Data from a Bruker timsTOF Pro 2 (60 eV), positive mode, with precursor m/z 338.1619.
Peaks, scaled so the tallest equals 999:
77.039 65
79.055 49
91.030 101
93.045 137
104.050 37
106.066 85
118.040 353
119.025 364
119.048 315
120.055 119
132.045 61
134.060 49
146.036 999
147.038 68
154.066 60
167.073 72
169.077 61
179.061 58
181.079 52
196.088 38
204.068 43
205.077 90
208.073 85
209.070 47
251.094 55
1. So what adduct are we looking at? [M+H]+
2. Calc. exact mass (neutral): 337.1539
3. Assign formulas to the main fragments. 146.036 C7H4N3O+; 119.048 C8H7O+; 118.040 C6H4N3+
4. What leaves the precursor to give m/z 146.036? C11H16N2O
5. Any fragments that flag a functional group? 77.039 = phenyl
6. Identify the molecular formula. C18H19N5O2
7. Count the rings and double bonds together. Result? 12
8. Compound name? N-{4-methyl-3-[(propan-2-yl)carbamoyl]phenyl}-[1,2,4]triazolo[4,3-a]pyridine-6-carboxamide
9. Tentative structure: Cc1ccc(NC(=O)c2ccc3nncn3c2)cc1C(=O)NC(C)C
